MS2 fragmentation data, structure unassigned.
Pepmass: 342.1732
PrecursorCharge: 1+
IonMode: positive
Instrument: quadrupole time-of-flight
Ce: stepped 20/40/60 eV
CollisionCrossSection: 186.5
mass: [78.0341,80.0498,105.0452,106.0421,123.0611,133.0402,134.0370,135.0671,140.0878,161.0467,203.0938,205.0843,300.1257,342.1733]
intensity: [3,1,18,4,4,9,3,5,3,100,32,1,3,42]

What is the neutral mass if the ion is [M+H]+? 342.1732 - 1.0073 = 341.1659 Da.
My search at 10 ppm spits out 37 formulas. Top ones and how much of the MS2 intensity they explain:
C15H21F2N5O2 -1.2 ppm, 98%
C18H20FN5O +2.2 ppm, 96%
C13H23N7O2S +7.4 ppm, 97%
The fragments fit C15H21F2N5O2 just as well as C18H20FN5O, but the true formula is C18H20FN5O (+2.2 ppm, RDBE 11).
Taking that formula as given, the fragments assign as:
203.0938 C10H11N4O+, loss of C8H10FN
161.0467 C7H5N4O+, loss of C11H16FN
135.0671 C6H7N4+, loss of C12H14FNO
123.0611 C8H8F+, loss of C10H13N5O
Fragment-to-structure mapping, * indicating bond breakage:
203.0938 *C(=O)Nc1cnc2c(cnn2C(C)C)c1
161.0467 *C(=O)Nc1cnc2c(cnn2*)c1
135.0671 *Nc1cnc2c(cnn2*)c1
123.0611 *CCc1ccccc1F
So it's CC(C)n1ncc2cc(NC(=O)NCCc3ccccc3F)cnc21, which fits C18H20FN5O.
